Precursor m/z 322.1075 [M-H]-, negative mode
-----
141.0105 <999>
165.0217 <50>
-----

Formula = C14H18ClN5O2
Precursor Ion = C14H17ClN5O2-
Smiles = CCCCn1nnc(NC(=O)COc2ccc(Cl)cc2C)n1
Name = N-(2-butyl-2H-tetrazol-5-yl)-2-(4-chloro-2-methylphenoxy)acetamide
Instrument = Orbitrap ID-X
Collision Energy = NCE 60
